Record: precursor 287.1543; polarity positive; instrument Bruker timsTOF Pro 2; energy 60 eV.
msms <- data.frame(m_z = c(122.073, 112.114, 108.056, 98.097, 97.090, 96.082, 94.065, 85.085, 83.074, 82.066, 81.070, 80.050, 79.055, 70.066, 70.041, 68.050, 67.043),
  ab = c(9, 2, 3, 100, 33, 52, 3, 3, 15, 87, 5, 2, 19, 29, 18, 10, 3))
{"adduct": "[M+H]+", "formula": "C12H22N4O2S", "fragments": "98.097 C6H12N+; 96.082 C6H10N+; 82.066 C5H8N+", "smiles": "CCCCS(=O)(=O)N1CCCC(Cn2cncn2)C1"}
